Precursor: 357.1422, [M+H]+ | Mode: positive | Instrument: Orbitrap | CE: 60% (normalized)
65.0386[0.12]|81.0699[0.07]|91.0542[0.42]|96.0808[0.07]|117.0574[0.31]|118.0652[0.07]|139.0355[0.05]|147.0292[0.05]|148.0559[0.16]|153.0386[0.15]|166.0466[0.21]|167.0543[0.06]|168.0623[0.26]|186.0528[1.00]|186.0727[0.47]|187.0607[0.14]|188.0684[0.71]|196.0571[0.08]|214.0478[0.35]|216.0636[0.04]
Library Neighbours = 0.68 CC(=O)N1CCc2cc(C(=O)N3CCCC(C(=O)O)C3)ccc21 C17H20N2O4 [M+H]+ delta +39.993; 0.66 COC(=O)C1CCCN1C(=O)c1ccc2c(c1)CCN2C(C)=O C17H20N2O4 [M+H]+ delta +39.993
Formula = C17H19F3N2O3
Precursor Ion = C17H20F3N2O3+
Fragments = 188.0684 C9H9F3N+; 186.0528 C9H7F3N+; 91.0542 C7H7+
Rdbe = 8
Smiles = O=C(O)CC1CCCN(C(=O)c2cc(C3CC3)nc(C(F)(F)F)c2)C1
